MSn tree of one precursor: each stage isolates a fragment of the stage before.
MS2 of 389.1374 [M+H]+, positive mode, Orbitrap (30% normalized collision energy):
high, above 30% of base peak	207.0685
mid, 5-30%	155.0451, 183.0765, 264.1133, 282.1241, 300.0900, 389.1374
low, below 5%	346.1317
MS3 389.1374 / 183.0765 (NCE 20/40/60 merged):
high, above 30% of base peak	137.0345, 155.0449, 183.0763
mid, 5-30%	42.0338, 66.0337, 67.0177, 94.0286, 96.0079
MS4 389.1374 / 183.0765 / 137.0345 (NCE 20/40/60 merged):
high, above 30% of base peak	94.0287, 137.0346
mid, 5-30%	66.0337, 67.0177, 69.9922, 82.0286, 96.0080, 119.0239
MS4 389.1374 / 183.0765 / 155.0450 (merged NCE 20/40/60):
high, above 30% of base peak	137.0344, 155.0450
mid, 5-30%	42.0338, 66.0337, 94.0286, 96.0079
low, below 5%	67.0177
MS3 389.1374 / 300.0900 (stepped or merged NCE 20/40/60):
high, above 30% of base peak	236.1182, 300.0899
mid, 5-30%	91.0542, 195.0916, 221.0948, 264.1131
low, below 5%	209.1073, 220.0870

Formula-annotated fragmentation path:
C19H22ClN4O3+, minus C11H11ClN2 gives C8H11N2O3+, minus C2H6O gives C6H5N2O2+
C19H22ClN4O3+, minus C11H11ClN2 gives C8H11N2O3+, minus C2H4 gives C6H7N2O3+
C19H22ClN4O3+, minus C3H7NO2 gives C16H15ClN3O+
Which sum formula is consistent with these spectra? C19H21ClN4O3
SMILES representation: CCOC(=O)C1=C(C)NC(=O)NC1c1c(C)nn(-c2ccc(C)cc2)c1Cl
